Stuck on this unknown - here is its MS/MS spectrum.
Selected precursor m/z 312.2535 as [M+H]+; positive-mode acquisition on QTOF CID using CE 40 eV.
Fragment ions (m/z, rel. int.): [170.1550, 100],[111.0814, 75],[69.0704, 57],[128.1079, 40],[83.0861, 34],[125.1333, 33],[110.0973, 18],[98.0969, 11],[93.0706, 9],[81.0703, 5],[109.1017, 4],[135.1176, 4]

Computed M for [M+H]+: 312.2535 - 1.0073 = 311.2462
formula_candidates=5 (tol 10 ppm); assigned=C18H33NO3; error=+0.6 ppm; rdbe=3
Candidate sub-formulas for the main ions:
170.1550 C10H20NO+, loss of C8H14O2
128.1079 C7H14NO+, loss of C11H20O2
125.1333 C9H17+, loss of C9H17NO3
111.0814 C7H11O+, loss of C11H23NO2
110.0973 C7H12N+, loss of C11H22O3
83.0861 C6H11+, loss of C12H23NO3
69.0704 C5H9+, loss of C13H25NO3
Substructure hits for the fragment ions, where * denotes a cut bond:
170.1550 *NC(=O)C1CC(C)CC(C)(C)C1
128.1079 *NC(C)C1(*)CCOCC1
125.1333 *C1CC(C)CC(C)(C)C1
111.0814 *C(C)C1(*)CCOCC1
This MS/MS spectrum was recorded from COC1(C(C)NC(=O)C2CC(C)CC(C)(C)C2)CCOCC1, which has the formula C18H33NO3.
